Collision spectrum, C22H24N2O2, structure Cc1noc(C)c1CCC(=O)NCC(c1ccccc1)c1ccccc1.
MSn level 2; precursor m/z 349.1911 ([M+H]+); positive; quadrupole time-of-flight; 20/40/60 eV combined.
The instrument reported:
  77.039,0.045 [C6H5+]
  103.055,0.261 [C8H7+]
  110.061,0.156 [C6H8NO+]
  120.081,0.105 [C8H10N+]
  141.071,0.028
  152.069,0.056 [C8H10NO2+]
  153.071,0.047
  165.071,0.317 [C13H9+]
  166.078,0.350 [C13H10+]
  169.098,0.059 [C8H13N2O2+]
  178.079,0.045 [C14H10+]
  179.086,0.086 [C14H11+]
  181.102,0.713 [C14H13+]
  198.128,0.140 [C14H16N+]
  271.145,0.029 [C16H19N2O2+]
  349.192,1.000 [C22H25N2O2+]
Collision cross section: 181.6
